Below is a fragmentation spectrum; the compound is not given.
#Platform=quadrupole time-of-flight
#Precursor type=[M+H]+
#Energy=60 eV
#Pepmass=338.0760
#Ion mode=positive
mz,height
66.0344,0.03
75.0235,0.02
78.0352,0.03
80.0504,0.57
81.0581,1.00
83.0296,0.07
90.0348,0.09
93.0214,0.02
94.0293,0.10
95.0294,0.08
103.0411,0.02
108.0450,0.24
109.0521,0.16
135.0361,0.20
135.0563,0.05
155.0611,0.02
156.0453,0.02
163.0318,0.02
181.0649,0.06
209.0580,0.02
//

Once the [M+H]+ adduct is accounted for, M = 338.0760 - 1.0073 = 337.0687 Da.
96 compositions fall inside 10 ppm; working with C15H10F3N3O3 (+3.8 ppm; RDBE 11).
Fragment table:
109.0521 C6H7NO+, loss of C9H4F3N2O2
81.0581 C5H7N+, loss of C10H4F3N2O3
Substructures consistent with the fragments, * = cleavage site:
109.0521 *c1cccc(=O)n1C
Pretty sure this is Cn1c(-c2nc(-c3ccccc3OC(F)(F)F)no2)cccc1=O - formula checks out as C15H10F3N3O3.
